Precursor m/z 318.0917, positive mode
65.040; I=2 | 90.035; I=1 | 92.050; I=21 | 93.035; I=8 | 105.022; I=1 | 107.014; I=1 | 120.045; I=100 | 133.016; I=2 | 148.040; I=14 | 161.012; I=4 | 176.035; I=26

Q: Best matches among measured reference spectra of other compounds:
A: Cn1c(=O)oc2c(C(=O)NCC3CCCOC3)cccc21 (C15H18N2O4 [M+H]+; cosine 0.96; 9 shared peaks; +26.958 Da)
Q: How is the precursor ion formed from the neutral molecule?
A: [M+H]+
Q: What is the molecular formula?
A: C15H15N3O3S
Q: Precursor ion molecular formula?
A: C15H16N3O3S+
Q: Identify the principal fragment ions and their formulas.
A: 176.035 C9H6NO3+; 161.012 C8H3NO3+; 148.040 C8H6NO2+; 120.045 C7H6NO+; 92.050 C6H6N+
Q: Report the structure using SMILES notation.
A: CCCc1csc(NC(=O)c2cccc3c2oc(=O)n3C)n1
Q: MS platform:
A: Bruker timsTOF Pro 2
Q: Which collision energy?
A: 60 eV
Q: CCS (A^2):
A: 174.4
